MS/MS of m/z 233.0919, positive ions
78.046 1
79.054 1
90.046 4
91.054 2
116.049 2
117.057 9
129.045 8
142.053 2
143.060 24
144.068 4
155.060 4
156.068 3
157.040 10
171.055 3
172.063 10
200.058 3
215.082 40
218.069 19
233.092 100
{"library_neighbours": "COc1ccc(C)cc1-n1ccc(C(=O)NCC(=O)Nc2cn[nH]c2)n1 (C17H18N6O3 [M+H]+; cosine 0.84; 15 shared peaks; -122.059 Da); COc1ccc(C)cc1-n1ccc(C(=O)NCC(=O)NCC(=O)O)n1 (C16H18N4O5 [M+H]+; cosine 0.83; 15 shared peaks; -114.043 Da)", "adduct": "[M+H]+", "formula": "C12H12N2O3", "fragments": "218.069 C11H10N2O3+, 215.082 C12H11N2O2+, 172.063 C10H8N2O+, 157.040 C9H5N2O+, 143.060 C9H7N2+", "groups": "carboxylic acid, methoxy, benzene ring, pyrazole", "smiles": "COc1ccc(C)cc1-n1ccc(C(=O)O)n1", "instrument": "Orbitrap ID-X", "collision_energy": "NCE 15/20/45/60 merged"}
